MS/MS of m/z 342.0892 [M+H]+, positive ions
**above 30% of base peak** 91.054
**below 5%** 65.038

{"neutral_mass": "341.0819", "candidate_formulas": "C19H16ClNO3 (+0.2 ppm), C10H9F6N7 (-1.3 ppm), C18H8FN7 (-1.8 ppm), C7H16ClF4N7S (+2.0 ppm), C7H18F3N5O3S2 (+4.7 ppm); 43 CHNOPSFCl formulas within 5 ppm", "formula": "C19H16ClNO3", "fragments": "91.054 C7H7+", "diagnostic_ions": "91.054 = benzyl/tropylium", "smiles": "CCOC(=O)c1cnc2cc(Cl)ccc2c1OCc1ccccc1", "instrument": "Orbitrap ID-X", "collision_energy": "NCE 60%"}
